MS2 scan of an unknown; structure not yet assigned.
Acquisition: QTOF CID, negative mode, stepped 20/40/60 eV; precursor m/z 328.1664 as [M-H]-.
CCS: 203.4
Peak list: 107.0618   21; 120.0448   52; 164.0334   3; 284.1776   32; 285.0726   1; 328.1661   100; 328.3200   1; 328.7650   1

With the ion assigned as [M-H]-, the free molecule has mass 328.1664 + 1.0073 = 329.1737.
Only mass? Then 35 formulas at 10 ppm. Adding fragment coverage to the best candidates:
C18H23N3O3 -0.8 ppm, 98%
C12H24N7O2P +2.3 ppm, 98%
C11H20FN9O2 +3.9 ppm, 98%
Result: C18H23N3O3 (-0.8 ppm, RDBE 9). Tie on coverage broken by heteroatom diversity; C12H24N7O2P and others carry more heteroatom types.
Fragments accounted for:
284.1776 C17H22N3O-, loss of carbon dioxide (CO2)
120.0448 C7H6NO-, loss of C11H16N2O2
107.0618 C6H7N2-, loss of C12H15NO3
Fragment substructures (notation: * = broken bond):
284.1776 *c1cccc(C(=O)NC(C)c2cn(C(C)(C)C)nc2C)c1
120.0448 *NC(=O)c1cccc(*)c1
107.0618 *C(C)c1cn(*)nc1C
Name: 3-{[1-(1-tert-butyl-3-methyl-1H-pyrazol-4-yl)ethyl]carbamoyl}benzoic acid; Formula: C18H23N3O3; SMILES: c1ccc(C(=O)NC(C)c2cn(C(C)(C)C)nc2C)cc1C(=O)O
